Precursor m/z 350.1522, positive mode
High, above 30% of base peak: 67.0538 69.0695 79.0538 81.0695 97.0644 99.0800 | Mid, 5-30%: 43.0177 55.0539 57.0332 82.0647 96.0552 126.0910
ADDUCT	[M+H]+
CANDIDATE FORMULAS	C17H23N3O3S (-3.1 ppm), C15H22F3N3OS (+3.9 ppm), C9H25ClFN7O2S (-3.9 ppm); 31 CHNOPSFCl formulas within 5 ppm
FORMULA	C17H23N3O3S
GROUPS	sulfonamide; benzene ring; pyrazole
SMILES	c1(S(=O)(=O)Nc2cnn(CC3CCOCC3)c2)cc(C)ccc1C
INSTRUMENT	Orbitrap ID-X
COLLISION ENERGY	NCE 60%
